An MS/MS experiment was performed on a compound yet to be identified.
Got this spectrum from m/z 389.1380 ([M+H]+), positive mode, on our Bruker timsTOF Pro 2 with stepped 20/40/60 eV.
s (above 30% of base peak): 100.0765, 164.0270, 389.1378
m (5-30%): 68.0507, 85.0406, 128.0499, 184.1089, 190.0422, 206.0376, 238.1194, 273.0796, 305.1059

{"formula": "C19H21ClN4O3", "smiles": "COC1CC(c2nnc(C)o2)N(C(=O)CCn2ccc3cc(Cl)ccc32)C1"}
